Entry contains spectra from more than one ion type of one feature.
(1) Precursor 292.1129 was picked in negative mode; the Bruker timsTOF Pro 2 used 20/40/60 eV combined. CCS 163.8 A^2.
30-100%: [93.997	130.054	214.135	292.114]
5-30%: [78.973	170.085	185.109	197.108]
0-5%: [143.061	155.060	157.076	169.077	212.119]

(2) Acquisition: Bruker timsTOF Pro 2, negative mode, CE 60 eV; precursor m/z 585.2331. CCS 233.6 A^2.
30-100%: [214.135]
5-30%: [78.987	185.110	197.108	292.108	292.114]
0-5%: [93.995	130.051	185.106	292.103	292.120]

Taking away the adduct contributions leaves 293.1202 from 292.1129 as [M-H]-, 293.1202 from 585.2331 as [2M-H]-.
{"formula": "C14H19N3O2S", "fragments": "from the [M-H]- precursor, 214.135 C13H16N3-, 185.109 C12H13N2-, 130.054 C8H6N2-, 93.997 CH4NO2S-, 78.973 HNO2S-", "smiles": "CS(=O)(=O)N1CCC(Cc2nc3ccccc3[nH]2)CC1", "name": "2-[(1-methanesulfonylpiperidin-4-yl)methyl]-1H-1,3-benzodiazole"}
